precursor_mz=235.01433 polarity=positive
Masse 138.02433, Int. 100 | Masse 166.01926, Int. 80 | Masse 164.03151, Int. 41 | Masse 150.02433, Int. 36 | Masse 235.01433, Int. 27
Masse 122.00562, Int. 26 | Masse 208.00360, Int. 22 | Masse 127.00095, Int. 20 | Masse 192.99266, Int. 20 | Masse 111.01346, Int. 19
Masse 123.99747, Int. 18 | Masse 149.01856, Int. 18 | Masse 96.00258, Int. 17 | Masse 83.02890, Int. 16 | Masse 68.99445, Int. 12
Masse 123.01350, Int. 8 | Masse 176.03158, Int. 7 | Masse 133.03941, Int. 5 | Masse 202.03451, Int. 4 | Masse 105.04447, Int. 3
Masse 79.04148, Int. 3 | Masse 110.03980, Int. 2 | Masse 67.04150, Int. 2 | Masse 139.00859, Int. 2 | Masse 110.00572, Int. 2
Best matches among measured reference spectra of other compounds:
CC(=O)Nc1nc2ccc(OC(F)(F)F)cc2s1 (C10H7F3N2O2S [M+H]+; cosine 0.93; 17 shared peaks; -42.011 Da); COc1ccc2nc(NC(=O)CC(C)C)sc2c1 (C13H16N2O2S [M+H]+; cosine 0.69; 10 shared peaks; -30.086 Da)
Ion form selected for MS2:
[M+H]+
Formula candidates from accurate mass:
C8H5F3N2OS (-1.8 ppm), C11H4F2N2S (+3.1 ppm), C5H12ClO6P (+4.5 ppm), C10H6ClF3O (+4.8 ppm); 14 CHNOPSFCl formulas within 5 ppm
Formula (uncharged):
C8H5F3N2OS
What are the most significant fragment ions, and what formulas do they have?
166.01926 C7H6N2OS+, 150.02433 C7H6N2S+, 138.02433 C6H6N2S+, 123.01350 C6H5NS+, 122.00562 C6H4NS+, 68.99445 CF3+
Title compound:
riluzole
In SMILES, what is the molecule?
Nc1nc2ccc(OC(F)(F)F)cc2s1
Instrument:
Orbitrap ID-X
CE:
NCE 60
